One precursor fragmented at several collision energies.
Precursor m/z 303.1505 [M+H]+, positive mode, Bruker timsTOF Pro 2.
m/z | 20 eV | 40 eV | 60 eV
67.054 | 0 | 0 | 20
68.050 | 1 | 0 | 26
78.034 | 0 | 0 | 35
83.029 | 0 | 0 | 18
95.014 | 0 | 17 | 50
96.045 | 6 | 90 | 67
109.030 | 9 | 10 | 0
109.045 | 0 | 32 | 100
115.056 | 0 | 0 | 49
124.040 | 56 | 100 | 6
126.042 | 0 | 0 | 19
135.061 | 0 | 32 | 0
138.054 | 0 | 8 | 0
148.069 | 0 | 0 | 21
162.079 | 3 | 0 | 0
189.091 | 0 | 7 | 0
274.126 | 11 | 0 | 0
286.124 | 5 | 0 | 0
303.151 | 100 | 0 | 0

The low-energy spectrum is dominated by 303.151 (C17H20FN2O2+), the high-energy spectrum by 109.045 (C7H6F+).
Anyone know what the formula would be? C17H19FN2O2. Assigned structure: NCc1cc(C(=O)N2CCCC2Cc2cccc(F)c2)co1. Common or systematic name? 1-(4-{2-[(3-fluorophenyl)methyl]pyrrolidine-1-carbonyl}furan-2-yl)methanamine.
